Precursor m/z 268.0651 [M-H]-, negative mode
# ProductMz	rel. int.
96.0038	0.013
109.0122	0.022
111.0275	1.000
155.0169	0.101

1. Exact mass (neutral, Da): 269.0722
2. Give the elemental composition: C12H15NO4S
3. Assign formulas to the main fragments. 111.0275 C6H7S-
4. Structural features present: carboxylic acid; amide; morpholine; thiophene
5. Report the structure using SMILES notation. c1(C)cc(C(=O)N2CCOCC2C(=O)O)c(C)s1
6. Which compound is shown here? 4-(2,5-dimethylthiophene-3-carbonyl)morpholine-3-carboxylic acid
7. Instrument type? Bruker timsTOF Pro 2
8. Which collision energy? 40 eV
9. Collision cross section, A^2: 163.0
